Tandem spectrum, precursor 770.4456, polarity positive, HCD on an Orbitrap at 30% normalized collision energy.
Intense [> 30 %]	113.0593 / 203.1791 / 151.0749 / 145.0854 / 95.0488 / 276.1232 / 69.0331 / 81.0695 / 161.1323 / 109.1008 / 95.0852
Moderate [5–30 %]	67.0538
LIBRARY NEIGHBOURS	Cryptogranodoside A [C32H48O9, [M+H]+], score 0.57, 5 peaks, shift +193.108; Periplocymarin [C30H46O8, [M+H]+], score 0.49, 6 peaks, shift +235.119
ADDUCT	[M+H]+
NEUTRAL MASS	769.4401
FORMULA	C43H63NO11
CLASS	Milbemycins
SMILES	COC1CC(OC2C(C)=CCC3CC(CC4(CCC(C)C(C5CCCCC5)O4)O3)OC(=O)C3C=C(C)C(=NO)C4OCC(=CC=CC2C)C34O)OC(C)C1O
NAME	selamectin
